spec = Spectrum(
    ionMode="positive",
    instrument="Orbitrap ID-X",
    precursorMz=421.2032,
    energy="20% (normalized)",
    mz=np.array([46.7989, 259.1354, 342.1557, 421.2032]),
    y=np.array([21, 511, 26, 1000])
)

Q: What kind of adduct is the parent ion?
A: [M+H]+
Q: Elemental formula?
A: C24H25FN4O2
Q: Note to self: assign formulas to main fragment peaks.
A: 259.1354 C14H16FN4+
Q: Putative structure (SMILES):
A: COc1ccc(CCC(=O)N2CCN(c3ccc(-c4ccc(F)cc4)nn3)CC2)cc1
